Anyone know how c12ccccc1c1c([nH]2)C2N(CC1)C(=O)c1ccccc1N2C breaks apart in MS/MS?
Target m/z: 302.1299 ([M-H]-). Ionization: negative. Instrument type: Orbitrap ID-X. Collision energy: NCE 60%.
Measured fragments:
  169.0769:100
  142.0660:44
  116.0503:6
  154.0534:3
